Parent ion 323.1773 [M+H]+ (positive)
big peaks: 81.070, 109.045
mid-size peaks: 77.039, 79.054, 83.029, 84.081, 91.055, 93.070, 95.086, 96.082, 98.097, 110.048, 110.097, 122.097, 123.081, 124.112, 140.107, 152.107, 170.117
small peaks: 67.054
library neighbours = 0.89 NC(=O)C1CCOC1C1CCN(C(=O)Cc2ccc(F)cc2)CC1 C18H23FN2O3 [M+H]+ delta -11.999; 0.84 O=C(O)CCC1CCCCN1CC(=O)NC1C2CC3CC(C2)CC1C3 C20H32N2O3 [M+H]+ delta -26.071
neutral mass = 322.1693
candidate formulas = C10H23FN8OS (+0.2 ppm), C17H23FN2O3 (+2.3 ppm), C14H27FN2O3S (-8.1 ppm); 29 CHNOPSFCl formulas within 10 ppm
formula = C17H23FN2O3
fragments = 109.045 C7H6F+; 95.086 C7H11+; 81.070 C6H9+
diagnostic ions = 109.045 = fluorobenzyl, 84.081 = tetrahydropyridinium (piperidine type), 77.039 = phenyl
smiles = O=C(O)CCC1CCCCN1CC(=O)NCc1ccc(F)cc1
instrument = Bruker timsTOF Pro 2
collision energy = 60 eV
ccs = 177.7
